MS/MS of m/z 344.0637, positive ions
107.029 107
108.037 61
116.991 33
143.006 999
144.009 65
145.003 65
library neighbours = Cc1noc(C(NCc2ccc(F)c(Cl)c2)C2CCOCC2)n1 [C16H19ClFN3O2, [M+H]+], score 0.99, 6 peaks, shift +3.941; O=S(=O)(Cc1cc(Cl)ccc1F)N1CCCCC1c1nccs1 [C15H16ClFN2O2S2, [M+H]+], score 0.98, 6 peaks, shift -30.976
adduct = [M+H]+
neutral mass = 343.0558
formula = C14H15ClFN3O2S
fragments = 143.006 C7H5ClF+, 108.037 C7H5F+, 107.029 C7H4F+
groups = amide, methoxy, benzene ring, aryl fluoride, aryl chloride
smiles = C(CN(Cc1ccc(F)cc1Cl)C(=O)c1snnc1C)OC
instrument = Bruker timsTOF Pro 2
collision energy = 60 eV
ccs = 174.1
